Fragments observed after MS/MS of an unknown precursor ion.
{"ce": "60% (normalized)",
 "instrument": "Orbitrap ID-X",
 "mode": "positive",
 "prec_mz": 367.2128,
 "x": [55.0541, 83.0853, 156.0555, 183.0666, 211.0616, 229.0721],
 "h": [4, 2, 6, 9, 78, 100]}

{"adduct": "[M+H]+", "formula": "C21H26N4O2", "smiles": "n1c2ccccc2nc2c1c(C(=O)OC(C)CC)c(N)n2C1CCCCC1"}
